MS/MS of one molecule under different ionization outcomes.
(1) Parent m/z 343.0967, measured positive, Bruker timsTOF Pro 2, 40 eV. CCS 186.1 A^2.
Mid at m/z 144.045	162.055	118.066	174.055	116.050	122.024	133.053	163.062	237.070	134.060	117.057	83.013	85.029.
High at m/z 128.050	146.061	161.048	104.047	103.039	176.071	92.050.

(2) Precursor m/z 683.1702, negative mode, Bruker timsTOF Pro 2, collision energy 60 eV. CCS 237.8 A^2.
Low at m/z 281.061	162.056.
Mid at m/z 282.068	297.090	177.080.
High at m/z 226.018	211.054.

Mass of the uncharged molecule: 342.0894 from 343.0967 as [M+H]+; 342.0887 from 683.1702 as [2M-H]-.
Top-ranked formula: C14H18N2O6S. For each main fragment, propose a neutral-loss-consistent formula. from the [2M-H]- precursor, 297.090 C13H17N2O4S-; 226.018 C9H8NO4S-; 211.054 C9H11N2O2S-. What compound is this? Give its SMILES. COC(C)(C(=O)O)C(=O)Nc1cccc(S(=O)(=O)NC2CC2)c1. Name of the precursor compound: 2-{[3-(cyclopropylsulfamoyl)phenyl]carbamoyl}-2-methoxy-2-methylacetic acid.
